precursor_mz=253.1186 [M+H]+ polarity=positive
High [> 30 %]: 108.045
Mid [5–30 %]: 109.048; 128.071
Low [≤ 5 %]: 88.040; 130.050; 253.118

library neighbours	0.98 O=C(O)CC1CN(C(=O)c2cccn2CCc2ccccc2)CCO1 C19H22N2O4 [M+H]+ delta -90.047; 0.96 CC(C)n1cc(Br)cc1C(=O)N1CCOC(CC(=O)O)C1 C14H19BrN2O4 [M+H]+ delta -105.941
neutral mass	252.1110
candidate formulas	C12H22ClFS (-0.6 ppm), C12H16N2O4 (+1.3 ppm), C7H17ClN6O2 (+4.6 ppm), C15H15F3 (-5.0 ppm); 15 CHNOPSFCl formulas within 10 ppm
formula	C12H16N2O4
smiles	Cn1cccc1C(=O)N1CCOC(CC(=O)O)C1
instrument	Bruker timsTOF Pro 2
collision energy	20 eV
ccs	150.7
